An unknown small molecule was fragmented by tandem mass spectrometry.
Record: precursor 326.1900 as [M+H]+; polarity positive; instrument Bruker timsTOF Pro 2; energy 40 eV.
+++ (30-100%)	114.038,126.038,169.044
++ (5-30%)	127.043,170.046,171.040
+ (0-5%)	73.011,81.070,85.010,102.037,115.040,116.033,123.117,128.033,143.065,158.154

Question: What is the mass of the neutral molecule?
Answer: 325.1824
Question: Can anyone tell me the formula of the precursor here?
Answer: C16H28N3O2S+
Question: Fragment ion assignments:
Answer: 169.044 C7H9N2OS+, 126.038 C6H8NS+, 114.038 C5H8NS+
Question: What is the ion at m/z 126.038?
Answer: C6H8NS+
Question: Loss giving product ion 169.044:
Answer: C9H19NO
Question: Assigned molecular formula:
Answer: C16H27N3O2S
Question: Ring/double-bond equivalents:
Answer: 5
Question: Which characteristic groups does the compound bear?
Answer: urea, thiazole
Question: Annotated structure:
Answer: Cc1nc(C)c(CNC(=O)NCC2CCOC2C(C)(C)C)s1
